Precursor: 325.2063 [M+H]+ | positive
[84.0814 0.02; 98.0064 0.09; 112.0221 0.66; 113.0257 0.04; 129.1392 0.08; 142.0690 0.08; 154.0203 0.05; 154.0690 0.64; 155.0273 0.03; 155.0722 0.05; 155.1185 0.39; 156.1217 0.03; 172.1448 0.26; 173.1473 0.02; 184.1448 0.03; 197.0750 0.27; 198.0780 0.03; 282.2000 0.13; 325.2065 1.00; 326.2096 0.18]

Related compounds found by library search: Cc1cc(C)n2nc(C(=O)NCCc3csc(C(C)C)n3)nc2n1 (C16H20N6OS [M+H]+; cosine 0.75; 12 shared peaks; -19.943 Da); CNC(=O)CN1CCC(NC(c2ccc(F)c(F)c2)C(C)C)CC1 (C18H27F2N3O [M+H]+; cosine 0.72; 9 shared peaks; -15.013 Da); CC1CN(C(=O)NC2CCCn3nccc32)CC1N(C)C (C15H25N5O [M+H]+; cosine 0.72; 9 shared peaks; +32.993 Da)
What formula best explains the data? C16H28N4OS
Which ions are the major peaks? 197.0750 C9H13N2OS+, 172.1448 C8H18N3O+, 155.1185 C8H15N2O+, 154.0690 C8H12NS+, 142.0690 C7H12NS+, 129.1392 C7H17N2+, 112.0221 C5H6NS+, 98.0064 C4H4NS+
What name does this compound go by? 3-[(dimethylamino)methyl]-N-{[2-(2-methylpropyl)-1,3-thiazol-5-yl]methyl}pyrrolidine-1-carboxamide
Give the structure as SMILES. CC(C)Cc1ncc(CNC(=O)N2CCC(CN(C)C)C2)s1
MS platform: Bruker timsTOF Pro 2
Which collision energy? 20/40/60 eV combined
CCS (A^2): 175.9
